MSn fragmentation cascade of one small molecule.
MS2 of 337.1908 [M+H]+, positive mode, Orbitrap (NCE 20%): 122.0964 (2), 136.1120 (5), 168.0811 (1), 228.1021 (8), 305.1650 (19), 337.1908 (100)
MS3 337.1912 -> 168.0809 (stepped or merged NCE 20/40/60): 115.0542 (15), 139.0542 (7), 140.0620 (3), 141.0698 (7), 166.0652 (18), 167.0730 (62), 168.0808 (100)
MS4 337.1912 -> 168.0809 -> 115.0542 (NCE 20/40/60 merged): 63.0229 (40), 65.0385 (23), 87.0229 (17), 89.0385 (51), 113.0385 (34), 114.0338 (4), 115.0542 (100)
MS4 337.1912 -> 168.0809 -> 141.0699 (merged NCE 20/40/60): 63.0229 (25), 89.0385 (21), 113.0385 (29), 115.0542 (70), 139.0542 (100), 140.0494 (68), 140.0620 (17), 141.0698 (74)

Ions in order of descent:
C21H25N2O2+ -(C9H15NO2)-> C12H10N+ -(C3H3N)-> C9H7+
C21H25N2O2+ -(C9H15NO2)-> C12H10N+ -(CHN)-> C11H9+
1. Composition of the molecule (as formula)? C21H24N2O2
2. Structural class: Alkaloids and derivatives / Plumeran-type alkaloids
3. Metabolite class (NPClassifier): Alkaloids > Tryptophan alkaloids > Aspidosperma type
4. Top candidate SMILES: CCC12C=CCN3CCC4(C(=C(C(=O)OC)C1)Nc1ccccc14)C32
5. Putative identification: Tabersonine
6. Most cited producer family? Apocynaceae
